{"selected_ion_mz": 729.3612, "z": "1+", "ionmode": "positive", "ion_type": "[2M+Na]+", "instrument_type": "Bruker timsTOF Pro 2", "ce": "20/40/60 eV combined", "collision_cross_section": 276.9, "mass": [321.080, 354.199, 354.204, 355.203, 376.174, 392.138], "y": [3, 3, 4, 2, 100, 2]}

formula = C19H23N5O2
fragments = 376.174 C19H23N5NaO2+
